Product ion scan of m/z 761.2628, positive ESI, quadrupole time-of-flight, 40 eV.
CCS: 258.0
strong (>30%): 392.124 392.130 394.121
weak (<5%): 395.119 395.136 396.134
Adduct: [2M+Na]+
Formula: C19H20ClN5O
